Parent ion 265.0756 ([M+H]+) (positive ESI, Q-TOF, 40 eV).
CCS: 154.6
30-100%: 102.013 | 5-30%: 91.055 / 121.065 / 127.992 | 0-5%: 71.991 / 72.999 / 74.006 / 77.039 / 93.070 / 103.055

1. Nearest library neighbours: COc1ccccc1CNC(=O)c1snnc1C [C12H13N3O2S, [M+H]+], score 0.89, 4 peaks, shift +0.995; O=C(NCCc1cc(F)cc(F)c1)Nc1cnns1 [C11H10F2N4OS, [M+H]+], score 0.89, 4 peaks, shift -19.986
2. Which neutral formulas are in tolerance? C9H6F2N8 (-0.1 ppm), C11H12N4O2S (+0.9 ppm), C10H14ClFN2O3 (+2.4 ppm), C9H14FN2O4P (+3.0 ppm), C8H14Cl2N6 (+9.9 ppm); 30 CHNOPSFCl formulas within 10 ppm
3. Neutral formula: C11H12N4O2S
4. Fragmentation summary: 127.992 C3H2N3OS+; 121.065 C8H9O+; 102.013 C2H4N3S+
5. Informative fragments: 91.055 = benzyl/tropylium, 77.039 = phenyl
6. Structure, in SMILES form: O=C(NCCc1cccc(O)c1)Nc1cnns1
